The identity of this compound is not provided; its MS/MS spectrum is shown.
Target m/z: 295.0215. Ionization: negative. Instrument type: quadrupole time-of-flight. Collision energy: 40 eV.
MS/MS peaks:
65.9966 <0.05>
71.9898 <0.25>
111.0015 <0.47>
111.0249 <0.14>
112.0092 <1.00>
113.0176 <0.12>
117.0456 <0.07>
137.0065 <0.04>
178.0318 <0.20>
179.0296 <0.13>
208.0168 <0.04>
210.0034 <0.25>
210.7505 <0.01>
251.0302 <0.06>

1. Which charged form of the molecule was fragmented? [M-H]-
2. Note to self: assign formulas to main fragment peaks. 251.0302 C11H11N2OS2-; 137.0065 C7H5OS-; 113.0176 C4H5N2S-; 111.0015 C4H3N2S-
3. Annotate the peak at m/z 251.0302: C11H11N2OS2-
4. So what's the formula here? C12H12N2O3S2
5. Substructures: carboxylic acid, amide, thiophene, thiazole
6. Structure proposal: c1(C(=O)O)csc(CNC(=O)c2ccc(CC)s2)n1
7. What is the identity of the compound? 2-{[(5-ethylthiophen-2-yl)formamido]methyl}-1,3-thiazole-4-carboxylic acid
